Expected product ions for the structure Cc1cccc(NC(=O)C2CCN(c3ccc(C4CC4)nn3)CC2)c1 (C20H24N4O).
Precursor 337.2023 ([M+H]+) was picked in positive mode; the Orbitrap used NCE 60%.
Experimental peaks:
94.0648 , 6 C6H8N+
105.0694 , 11
119.0600 , 7 C7H7N2+
133.0643 , 30 C9H9O+
148.0865 , 100 C8H10N3+
174.1023 , 15 C10H12N3+
202.1337 , 26 C12H16N3+
230.1287 , 10 C13H16N3O+
